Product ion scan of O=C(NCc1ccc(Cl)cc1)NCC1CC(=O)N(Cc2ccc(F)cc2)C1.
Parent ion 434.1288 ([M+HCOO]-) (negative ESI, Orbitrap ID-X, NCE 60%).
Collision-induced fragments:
#m/z	Height [%]	label
41.998	8	CNO-
44.998	100
82.029	6	C4H4NO-
